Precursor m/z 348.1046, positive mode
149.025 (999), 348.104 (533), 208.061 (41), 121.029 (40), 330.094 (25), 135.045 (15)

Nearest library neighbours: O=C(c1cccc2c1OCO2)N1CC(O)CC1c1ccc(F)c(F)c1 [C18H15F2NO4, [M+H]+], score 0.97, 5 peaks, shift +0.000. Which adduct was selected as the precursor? [M+H]+. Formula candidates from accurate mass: C18H15F2NO4 (+1.2 ppm), C15H16F3NO5 (-2.1 ppm), C10H23Cl2N5O2S (+6.8 ppm); 83 CHNOPSFCl formulas within 10 ppm. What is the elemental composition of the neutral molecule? C18H15F2NO4. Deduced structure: O=C(c1cccc2c1OCO2)N1CC(O)CC1c1cc(F)ccc1F. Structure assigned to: 1-(1,3-dioxaindane-4-carbonyl)-5-(2,5-difluorophenyl)pyrrolidin-3-ol. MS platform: Bruker timsTOF Pro 2. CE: 20/40/60 eV combined. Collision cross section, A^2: 175.1.
